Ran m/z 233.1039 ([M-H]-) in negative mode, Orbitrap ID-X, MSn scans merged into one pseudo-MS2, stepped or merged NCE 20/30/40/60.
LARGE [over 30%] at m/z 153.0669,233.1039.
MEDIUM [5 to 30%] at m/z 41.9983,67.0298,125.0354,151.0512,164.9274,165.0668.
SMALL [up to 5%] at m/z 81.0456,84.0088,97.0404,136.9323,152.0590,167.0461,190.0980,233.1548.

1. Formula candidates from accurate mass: C11H22OS2 (-0.1 ppm), C6H15ClN8 (+1.5 ppm), C11H14N4O2 (-2.1 ppm), C6H14F4N4O (+3.4 ppm), C10H18O6 (+3.6 ppm)
2. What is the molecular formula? C11H14N4O2
3. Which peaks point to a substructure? 41.9983 = cyanate
4. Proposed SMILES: C1(Cc2cnc[nH]2)NC(=O)C2CCCN2C1=O
5. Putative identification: Cyclo(his-pro)
